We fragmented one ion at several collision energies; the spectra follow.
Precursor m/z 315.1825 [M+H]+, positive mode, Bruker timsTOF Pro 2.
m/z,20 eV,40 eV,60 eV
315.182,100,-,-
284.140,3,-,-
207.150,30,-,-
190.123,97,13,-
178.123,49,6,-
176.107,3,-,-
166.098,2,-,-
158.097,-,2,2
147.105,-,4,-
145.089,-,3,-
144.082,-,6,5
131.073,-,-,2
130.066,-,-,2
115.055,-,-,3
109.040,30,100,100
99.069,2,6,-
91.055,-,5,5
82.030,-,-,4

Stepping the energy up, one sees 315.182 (C17H23N4O2+) lose its lead to 109.040 (C5H5N2O+).
{"fragments": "207.150 C12H19N2O+, 190.123 C12H16NO+, 178.123 C11H16NO+, 109.040 C5H5N2O+", "formula": "C17H22N4O2", "smiles": "Cc1[nH]ncc1C(=O)NCC1OCCN(C)C1c1ccccc1", "name": "5-methyl-N-{[(2S,3S)-4-methyl-3-phenylmorpholin-2-yl]methyl}-1H-pyrazole-4-carboxamide"}
